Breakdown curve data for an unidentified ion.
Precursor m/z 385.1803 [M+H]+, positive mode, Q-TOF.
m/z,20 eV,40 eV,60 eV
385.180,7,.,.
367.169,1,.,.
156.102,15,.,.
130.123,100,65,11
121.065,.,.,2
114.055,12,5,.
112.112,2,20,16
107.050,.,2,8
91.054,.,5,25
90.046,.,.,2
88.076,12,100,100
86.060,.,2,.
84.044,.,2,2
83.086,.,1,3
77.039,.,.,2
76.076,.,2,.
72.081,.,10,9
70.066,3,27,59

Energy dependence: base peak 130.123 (C7H16NO+) at low CE -> 88.076 (C4H10NO+) at high CE.
Fragments	156.102 C8H14NO2+; 130.123 C7H16NO+; 114.055 C5H8NO2+; 112.112 C7H14N+; 91.054 C7H7+; 88.076 C4H10NO+; 70.066 C4H8N+
Formula	C18H28N2O5S
Smiles	O=C(NCc1ccc(S(=O)(=O)CCOC)cc1)N1CCC(C)OC(C)C1
